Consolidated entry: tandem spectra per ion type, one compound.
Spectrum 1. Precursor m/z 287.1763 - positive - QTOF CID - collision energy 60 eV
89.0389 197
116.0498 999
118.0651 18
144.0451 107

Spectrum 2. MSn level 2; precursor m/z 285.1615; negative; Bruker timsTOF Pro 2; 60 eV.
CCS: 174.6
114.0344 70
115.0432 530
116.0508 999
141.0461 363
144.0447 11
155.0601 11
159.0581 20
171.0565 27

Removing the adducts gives 286.1690 from 287.1763 as [M+H]+, 286.1688 from 285.1615 as [M-H]-.
Determine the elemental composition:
C17H22N2O2
Peak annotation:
from the [M-H]- precursor, 141.0461 C9H5N2-; 116.0508 C8H6N-; 115.0432 C8H5N-; 114.0344 C8H4N-
Assigned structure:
O=C(NCC(O)C1CCCCC1)c1cccc2[nH]ccc12
